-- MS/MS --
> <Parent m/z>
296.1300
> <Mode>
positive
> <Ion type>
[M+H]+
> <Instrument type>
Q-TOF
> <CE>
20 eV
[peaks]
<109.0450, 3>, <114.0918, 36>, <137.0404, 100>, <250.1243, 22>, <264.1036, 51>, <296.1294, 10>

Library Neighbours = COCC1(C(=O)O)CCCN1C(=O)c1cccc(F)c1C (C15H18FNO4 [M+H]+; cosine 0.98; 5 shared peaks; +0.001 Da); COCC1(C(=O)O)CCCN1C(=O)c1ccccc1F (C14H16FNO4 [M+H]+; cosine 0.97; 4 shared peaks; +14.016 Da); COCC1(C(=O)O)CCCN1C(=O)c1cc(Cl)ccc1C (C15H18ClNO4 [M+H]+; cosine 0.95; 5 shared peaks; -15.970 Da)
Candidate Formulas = C15H18FNO4 (+2.5 ppm), C15H21NO3S (-5.1 ppm), C16H19F2NS (+7.1 ppm), C8H21N7OS2 (-7.4 ppm), C12H22FNO4S (-8.9 ppm); 27 CHNOPSFCl formulas within 10 ppm
Formula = C15H18FNO4
Rdbe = 7
Smiles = C1CCC(COC)(C(=O)O)N1C(=O)c1cc(F)ccc1C
Name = 1-(5-fluoro-2-methylbenzoyl)-2-(methoxymethyl)pyrrolidine-2-carboxylic acid
